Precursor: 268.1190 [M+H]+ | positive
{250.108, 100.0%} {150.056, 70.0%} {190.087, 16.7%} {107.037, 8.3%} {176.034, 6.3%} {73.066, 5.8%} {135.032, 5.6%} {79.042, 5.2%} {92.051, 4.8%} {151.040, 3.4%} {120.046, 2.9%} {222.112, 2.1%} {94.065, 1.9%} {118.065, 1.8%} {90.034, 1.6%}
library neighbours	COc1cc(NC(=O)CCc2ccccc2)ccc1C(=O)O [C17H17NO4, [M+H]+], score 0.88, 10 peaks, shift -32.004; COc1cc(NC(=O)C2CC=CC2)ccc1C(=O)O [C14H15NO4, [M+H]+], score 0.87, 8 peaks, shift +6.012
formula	C13H17NO5
fragments	250.108 C13H16NO4+; 190.087 C11H12NO2+; 176.034 C9H6NO3+; 150.056 C8H8NO2+; 107.037 C6H5NO+
smiles	CCC(OC)C(=O)Nc1ccc(C(=O)O)c(OC)c1
name	2-methoxy-4-(2-methoxybutanamido)benzoic acid
instrument	Bruker timsTOF Pro 2
collision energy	stepped 20/40/60 eV
